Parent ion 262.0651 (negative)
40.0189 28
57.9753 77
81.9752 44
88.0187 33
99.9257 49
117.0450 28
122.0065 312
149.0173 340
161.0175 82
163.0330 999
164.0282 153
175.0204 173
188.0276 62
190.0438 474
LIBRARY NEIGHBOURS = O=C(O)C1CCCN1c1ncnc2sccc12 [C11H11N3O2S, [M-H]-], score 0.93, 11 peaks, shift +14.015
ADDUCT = [M-H]-
NEUTRAL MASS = 263.0728
CANDIDATE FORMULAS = C7H14ClN7S (+1.5 ppm), C12H13N3O2S (-1.8 ppm), C5H16ClFN5O2P (+3.6 ppm), C14H14ClNO2 (+4.1 ppm); 17 CHNOPSFCl formulas within 5 ppm
FORMULA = C12H13N3O2S
PRECURSOR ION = C12H12N3O2S-
FRAGMENTS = 190.0438 C9H8N3S-; 163.0330 C8H7N2S-; 149.0173 C7H5N2S-
GROUPS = carboxylic acid, pyrrolidine, thiophene, pyrimidine
SMILES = Cc1cc2c(N3CCCC3C(=O)O)ncnc2s1
INSTRUMENT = Orbitrap ID-X
COLLISION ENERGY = NCE 60
